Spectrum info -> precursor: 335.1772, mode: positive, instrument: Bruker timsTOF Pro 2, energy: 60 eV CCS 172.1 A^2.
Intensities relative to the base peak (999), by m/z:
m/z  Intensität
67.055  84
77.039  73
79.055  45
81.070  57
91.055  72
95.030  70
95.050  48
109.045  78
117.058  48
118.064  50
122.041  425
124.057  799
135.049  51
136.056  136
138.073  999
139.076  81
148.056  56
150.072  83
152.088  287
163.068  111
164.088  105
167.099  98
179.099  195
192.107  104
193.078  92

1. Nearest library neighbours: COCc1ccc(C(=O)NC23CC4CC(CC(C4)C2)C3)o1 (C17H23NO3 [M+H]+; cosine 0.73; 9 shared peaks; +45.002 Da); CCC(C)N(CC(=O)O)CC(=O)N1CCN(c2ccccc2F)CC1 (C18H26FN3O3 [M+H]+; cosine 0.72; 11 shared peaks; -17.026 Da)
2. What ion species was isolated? [M+H]+
3. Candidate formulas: C18H23FN2O3 (+2.0 ppm), C10H22N8O5 (-4.2 ppm), C26H22 (-6.7 ppm), C18H26ClF3 (+7.2 ppm); 39 CHNOPSFCl formulas within 10 ppm
4. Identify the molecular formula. C18H23FN2O3
5. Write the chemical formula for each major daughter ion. 179.099 C10H12FN2+; 152.088 C9H11FN+; 138.073 C8H9FN+; 124.057 C7H7FN+; 122.041 C7H5FN+
6. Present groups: carboxylic acid; amide; aniline nitrogen; benzene ring; aryl fluoride
7. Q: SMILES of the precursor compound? N1(C(=O)C2(C(=O)O)CCCC2)CCCN(c2ccccc2F)CC1
8. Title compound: 1-[4-(2-fluorophenyl)-1,4-diazepane-1-carbonyl]cyclopentane-1-carboxylic acid
